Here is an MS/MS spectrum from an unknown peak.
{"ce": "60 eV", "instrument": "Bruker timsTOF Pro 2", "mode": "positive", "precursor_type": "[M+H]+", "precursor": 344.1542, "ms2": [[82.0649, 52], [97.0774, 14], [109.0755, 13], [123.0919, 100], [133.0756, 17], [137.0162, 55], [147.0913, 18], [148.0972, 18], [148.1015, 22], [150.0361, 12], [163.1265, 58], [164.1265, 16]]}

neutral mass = 343.1467
precursor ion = C17H22N5OS+
fragments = 137.0162 C6H5N2S+; 123.0919 C7H11N2+; 82.0649 C5H8N+
formula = C17H21N5OS
rdbe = 10
groups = tertiary amine, pyrrolidine, thiophene, pyrazole
smiles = Cc1nn(C)c(C)c1C1CCCN1Cc1nc(-c2ccsc2)no1
